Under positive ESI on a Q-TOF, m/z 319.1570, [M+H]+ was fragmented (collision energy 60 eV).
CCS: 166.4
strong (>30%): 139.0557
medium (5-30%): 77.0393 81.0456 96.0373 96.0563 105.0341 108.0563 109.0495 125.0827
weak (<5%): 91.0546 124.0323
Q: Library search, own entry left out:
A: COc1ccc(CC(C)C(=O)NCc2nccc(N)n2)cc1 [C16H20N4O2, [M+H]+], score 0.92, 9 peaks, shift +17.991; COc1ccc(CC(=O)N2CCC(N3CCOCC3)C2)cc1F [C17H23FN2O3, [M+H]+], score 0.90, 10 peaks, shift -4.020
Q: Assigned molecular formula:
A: C16H19FN4O2
Q: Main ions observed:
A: 139.0557 C8H8FO+; 125.0827 C5H9N4+; 96.0373 C6H5F+; 91.0546 C7H7+
Q: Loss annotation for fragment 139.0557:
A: C8H12N4O
Q: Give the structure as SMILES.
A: C(C)(Cc1ccc(OC)c(F)c1)C(=O)NCc1nccc(N)n1
Q: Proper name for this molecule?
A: N-[(4-aminopyrimidin-2-yl)methyl]-3-(3-fluoro-4-methoxyphenyl)-2-methylpropanamide
